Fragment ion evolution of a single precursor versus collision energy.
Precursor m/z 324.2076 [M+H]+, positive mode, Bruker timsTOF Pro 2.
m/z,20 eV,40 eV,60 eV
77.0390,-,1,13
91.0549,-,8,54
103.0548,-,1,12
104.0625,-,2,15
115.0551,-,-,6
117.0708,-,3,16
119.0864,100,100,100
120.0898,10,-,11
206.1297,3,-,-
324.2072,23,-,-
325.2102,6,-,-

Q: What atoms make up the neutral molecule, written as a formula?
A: C20H25N3O
Q: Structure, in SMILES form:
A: Cc1ccc(CN2CCCN(C(=O)c3ccncc3)CC2)c(C)c1
Q: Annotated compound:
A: 1-[(2,4-dimethylphenyl)methyl]-4-(pyridine-4-carbonyl)-1,4-diazepane
